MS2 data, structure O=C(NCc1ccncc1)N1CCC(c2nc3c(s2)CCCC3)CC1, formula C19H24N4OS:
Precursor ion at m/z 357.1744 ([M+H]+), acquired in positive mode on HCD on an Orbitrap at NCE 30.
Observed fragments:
249.1056: 100 <C13H17N2OS+>; 223.1265: 28 <C12H19N2S+>
135.0551: 23 <C7H7N2O+>; 206.0999: 3 <C12H16NS+>
